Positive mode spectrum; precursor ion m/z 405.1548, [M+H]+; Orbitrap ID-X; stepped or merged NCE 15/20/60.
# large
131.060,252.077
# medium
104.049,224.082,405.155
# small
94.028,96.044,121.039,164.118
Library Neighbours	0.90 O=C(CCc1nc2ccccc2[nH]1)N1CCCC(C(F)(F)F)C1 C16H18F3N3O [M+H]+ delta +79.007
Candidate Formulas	C14H30ClFN4O2S2 (-1.9 ppm), C22H20N4O4 (-2.3 ppm), C15H25F4N2O4P (-3.2 ppm), C14H27ClF2N4O3S (+3.7 ppm), C15H26F2O10 (-4.7 ppm); 79 CHNOPSFCl formulas within 5 ppm
Formula	C22H20N4O4
Precursor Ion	C22H21N4O4+
Fragments	252.077 C14H10N3O2+, 224.082 C13H10N3O+, 104.049 C7H6N+
Smiles	COc1ccc(OC)c(NC(=O)Cn2cccc2-c2nnc(-c3ccccc3)o2)c1
